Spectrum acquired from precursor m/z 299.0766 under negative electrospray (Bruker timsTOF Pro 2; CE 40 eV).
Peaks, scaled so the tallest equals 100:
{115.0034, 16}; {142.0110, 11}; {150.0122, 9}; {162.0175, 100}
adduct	[M-H]-
formula	C12H11F3N4O2
groups	amide, pyridine, pyrazole, trifluoromethyl
smiles	C(=O)(NCCOc1ccc(C(F)(F)F)cn1)c1cc[nH]n1
name	N-(2-{[5-(trifluoromethyl)pyridin-2-yl]oxy}ethyl)-1H-pyrazole-3-carboxamide
